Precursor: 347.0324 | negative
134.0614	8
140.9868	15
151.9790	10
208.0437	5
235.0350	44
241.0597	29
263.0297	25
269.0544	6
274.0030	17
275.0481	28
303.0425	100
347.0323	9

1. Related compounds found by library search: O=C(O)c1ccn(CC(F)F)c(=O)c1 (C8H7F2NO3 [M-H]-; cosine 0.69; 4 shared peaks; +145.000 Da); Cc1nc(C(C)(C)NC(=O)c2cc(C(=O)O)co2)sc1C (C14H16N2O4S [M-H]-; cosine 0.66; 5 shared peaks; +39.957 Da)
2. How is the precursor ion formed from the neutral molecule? [M-H]-
3. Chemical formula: C13H11F3N2O4S
4. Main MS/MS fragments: 303.0425 C12H10F3N2O2S-, 274.0030 C10H5F3N2O2S-, 263.0297 C12H8FN2O2S-
5. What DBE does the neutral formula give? 8
6. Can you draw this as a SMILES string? C(CC)(NC(=O)c1cc(C(=O)O)co1)c1nc(C(F)(F)F)cs1
7. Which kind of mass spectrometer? Bruker timsTOF Pro 2
8. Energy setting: 20 eV
9. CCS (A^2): 187.3
